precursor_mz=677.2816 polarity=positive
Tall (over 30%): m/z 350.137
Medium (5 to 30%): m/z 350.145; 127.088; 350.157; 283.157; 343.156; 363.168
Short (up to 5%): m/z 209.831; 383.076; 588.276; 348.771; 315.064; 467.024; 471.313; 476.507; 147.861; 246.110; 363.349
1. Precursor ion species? [2M+Na]+
2. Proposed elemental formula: C19H21NO4
3. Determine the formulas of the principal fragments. 350.137 C19H21NNaO4+
4. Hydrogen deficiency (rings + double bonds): 10
5. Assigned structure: Cc1cc(C(=O)N2CCC(C(=O)O)(c3ccccc3)CC2)oc1C
6. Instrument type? Bruker timsTOF Pro 2
7. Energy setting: 60 eV
8. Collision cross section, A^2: 291.9
